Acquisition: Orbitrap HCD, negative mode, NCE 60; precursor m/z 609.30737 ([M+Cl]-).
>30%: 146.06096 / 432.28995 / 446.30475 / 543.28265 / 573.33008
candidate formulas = C29H44F2N8S (+0.3 ppm), C33H45F3N2O3 (-0.5 ppm), C28H49ClF2N6S (-2.8 ppm), C31H45ClF2N6 (+3.0 ppm); 127 CHNOPSFCl formulas within 5 ppm
formula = C33H45F3N2O3
precursor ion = C33H45ClF3N2O3-
groups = amide, ketone, nitrile, trifluoromethyl
smiles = CC1(C)CCC2(C(=O)NCC(F)(F)F)CCC3(C)C(C(=O)CC4C5(C)C=C(C#N)C(=O)C(C)(C)C5CCC43C)C2C1
name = CDDO-dhTFEA
